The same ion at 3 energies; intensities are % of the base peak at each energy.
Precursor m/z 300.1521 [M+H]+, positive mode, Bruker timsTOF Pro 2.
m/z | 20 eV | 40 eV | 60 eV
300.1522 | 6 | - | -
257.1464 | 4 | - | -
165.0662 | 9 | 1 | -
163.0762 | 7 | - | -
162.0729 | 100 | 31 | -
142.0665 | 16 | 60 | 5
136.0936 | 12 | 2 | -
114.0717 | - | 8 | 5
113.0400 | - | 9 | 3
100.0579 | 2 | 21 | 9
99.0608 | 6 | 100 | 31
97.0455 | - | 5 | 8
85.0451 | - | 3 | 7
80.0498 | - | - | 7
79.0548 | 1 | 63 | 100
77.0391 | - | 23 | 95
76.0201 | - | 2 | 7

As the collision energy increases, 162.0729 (C7H10F2NO+) gives way to 79.0548 (C6H7+) as the dominant ion.
Identify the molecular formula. C14H19F2N3O2. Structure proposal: Cc1noc(C2CC2)c1NC(=O)N1CCCC(F)(F)CC1.
